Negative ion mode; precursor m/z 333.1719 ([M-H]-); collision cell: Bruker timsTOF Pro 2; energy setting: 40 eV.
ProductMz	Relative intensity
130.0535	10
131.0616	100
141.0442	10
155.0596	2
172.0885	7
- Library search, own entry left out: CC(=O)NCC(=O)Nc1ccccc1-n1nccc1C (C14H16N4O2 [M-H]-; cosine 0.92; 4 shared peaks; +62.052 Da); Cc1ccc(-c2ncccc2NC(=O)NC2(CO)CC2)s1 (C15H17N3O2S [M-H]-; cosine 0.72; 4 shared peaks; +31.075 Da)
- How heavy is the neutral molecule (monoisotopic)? 334.1794
- Formulas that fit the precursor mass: C16H27FO6 (0.0 ppm), C20H22N4O (-0.6 ppm), C13H19FN10 (+4.1 ppm), C10H25F3N6OS (+8.7 ppm); 31 CHNOPSFCl formulas within 10 ppm
- Elemental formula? C20H22N4O
- Note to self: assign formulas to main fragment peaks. 172.0885 C10H10N3-, 141.0442 C9H5N2-, 131.0616 C8H7N2-, 130.0535 C8H6N2-
- Can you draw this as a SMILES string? Cc1cccc(C)c1NCC(=O)Nc1ccccc1-n1nccc1C
